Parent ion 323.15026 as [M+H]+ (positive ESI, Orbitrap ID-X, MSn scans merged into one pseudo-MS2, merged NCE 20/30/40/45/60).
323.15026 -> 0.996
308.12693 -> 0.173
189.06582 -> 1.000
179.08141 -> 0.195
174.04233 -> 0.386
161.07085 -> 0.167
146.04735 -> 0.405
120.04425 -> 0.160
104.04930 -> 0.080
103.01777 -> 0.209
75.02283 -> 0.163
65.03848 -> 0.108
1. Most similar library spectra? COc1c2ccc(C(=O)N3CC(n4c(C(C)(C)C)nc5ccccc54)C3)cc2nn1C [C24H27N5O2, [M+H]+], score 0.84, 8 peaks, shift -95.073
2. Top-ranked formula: C18H18N4O2
3. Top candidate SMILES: COc1c2ccc(C(=O)N3CCCc4cnccc43)cc2nn1C
